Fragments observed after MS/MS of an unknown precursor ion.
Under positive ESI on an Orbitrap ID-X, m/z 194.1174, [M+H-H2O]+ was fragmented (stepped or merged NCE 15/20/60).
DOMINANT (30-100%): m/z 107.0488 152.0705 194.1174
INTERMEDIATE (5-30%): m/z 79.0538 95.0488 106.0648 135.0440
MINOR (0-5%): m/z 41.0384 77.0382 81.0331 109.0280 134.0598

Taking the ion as [M+H-H2O]+, the neutral mass is 194.1174 + 17.0033 = 211.1207 Da.
Against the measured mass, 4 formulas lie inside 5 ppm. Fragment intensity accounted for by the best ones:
C11H17NO3 -0.7 ppm, 100%
C6H18ClN5O +3.3 ppm, 5%
C5H18N5O2P +4.2 ppm, 51%
Peak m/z 135.0440 is consistent with C8H7O2+, a subformula of C11H17NO3 but not of C5H18N5O2P.
Taking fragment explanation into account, C11H17NO3 ranks highest (-0.7 ppm; RDBE 4).
Key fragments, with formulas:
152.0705 C8H10NO2+, loss of propene (C3H6)
135.0440 C8H7O2+, loss of C3H9N
107.0488 C7H7O+, loss of C4H9NO
106.0648 C7H8N+, loss of C4H8O2
95.0488 C6H7O+, loss of C5H9NO
81.0331 C5H5O+, loss of C6H11NO
79.0538 C6H7+, loss of C5H9NO2
Thus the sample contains Isoproterenol (C11H17NO3), drawn as c1(O)ccc(C(O)CNC(C)C)cc1O.
